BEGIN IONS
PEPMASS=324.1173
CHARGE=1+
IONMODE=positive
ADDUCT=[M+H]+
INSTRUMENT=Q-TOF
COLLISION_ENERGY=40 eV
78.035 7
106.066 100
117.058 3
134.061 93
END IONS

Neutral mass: 323.1092
Precursor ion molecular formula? C18H18N3OS+
Can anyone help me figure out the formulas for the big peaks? 134.061 C8H8NO+, 117.058 C8H7N+, 106.066 C7H8N+, 78.035 C5H4N+
Peak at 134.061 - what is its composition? C8H8NO+
Name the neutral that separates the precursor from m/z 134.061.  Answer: C10H10N2S
Provide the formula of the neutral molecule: C18H17N3OS
Rings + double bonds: 12
Detected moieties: amide, benzene ring, pyridine, thiazole
Propose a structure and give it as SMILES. Cc1csc(-c2cccc(NC(=O)CCc3ccccn3)c2)n1
